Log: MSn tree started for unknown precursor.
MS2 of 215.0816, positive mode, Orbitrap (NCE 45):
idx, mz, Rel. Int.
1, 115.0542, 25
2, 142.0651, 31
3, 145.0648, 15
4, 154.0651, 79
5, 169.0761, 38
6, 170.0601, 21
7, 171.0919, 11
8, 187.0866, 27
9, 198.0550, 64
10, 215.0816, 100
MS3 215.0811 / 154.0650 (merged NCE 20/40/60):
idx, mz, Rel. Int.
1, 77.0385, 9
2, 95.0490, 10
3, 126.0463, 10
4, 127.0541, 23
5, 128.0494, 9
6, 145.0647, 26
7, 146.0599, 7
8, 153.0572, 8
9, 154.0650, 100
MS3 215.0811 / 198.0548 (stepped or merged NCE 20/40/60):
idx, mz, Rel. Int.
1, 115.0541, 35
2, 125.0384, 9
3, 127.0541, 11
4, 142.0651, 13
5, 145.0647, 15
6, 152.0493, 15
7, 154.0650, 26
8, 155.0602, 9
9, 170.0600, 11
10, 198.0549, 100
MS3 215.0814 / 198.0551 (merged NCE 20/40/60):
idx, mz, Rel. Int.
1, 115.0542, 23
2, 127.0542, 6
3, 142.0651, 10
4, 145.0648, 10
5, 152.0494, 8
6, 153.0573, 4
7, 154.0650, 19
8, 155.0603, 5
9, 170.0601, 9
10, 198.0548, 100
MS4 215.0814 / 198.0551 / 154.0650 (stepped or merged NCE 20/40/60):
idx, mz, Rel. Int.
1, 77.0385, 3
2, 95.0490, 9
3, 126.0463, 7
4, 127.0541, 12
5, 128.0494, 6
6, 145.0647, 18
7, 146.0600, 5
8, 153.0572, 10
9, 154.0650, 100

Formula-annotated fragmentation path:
C12H11N2O2+, minus CH3NO2 gives C11H8N+
C12H11N2O2+, minus H3N gives C12H8NO2+, minus CO2 gives C11H8N+
adduct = [M+H]+
formula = C12H10N2O2
smiles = Nc1ncc(C(=O)O)cc1-c1ccccc1
